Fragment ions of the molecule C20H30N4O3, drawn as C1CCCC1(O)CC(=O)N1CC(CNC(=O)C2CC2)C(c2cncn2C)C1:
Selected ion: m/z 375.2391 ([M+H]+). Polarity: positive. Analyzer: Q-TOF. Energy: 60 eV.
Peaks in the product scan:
1) peak 79.0549 I=196 = C6H7+
2) peak 81.0708 I=298 = C6H9+
3) peak 94.0656 I=148 = C6H8N+
4) peak 95.0609 I=196 = C5H7N2+
5) peak 109.0766 I=284 = C6H9N2+
6) peak 121.0767 I=261 = C7H9N2+
7) peak 123.0925 I=163 = C7H11N2+
8) peak 133.0768 I=217 = C8H9N2+
9) peak 135.0924 I=748 = C8H11N2+
10) peak 138.1030 I=367 = C7H12N3+
11) peak 147.0925 I=315 = C9H11N2+
12) peak 152.1191 I=384 = C8H14N3+
13) peak 164.1193 I=221 = C9H14N3+
14) peak 178.0983 I=299 = C9H12N3O+
15) peak 181.1457 I=1000 = C9H17N4+
16) peak 220.1455 I=236 = C12H18N3O+
CCS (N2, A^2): 195.8
